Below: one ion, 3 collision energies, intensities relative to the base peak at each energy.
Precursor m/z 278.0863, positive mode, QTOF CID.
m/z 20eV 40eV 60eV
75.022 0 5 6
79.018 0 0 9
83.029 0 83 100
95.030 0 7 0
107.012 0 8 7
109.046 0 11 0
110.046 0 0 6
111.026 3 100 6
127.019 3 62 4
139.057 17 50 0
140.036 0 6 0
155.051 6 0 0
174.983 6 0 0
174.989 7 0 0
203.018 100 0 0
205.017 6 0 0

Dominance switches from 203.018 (C8H8FO3S+) to 83.029 (C5H4F+) across the collision energy range.
{"adduct": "[M+H]+", "formula": "C11H16FNO4S", "smiles": "CCOc1cc(S(=O)(=O)NCC(C)O)ccc1F", "name": "3-ethoxy-4-fluoro-N-(2-hydroxypropyl)benzene-1-sulfonamide"}
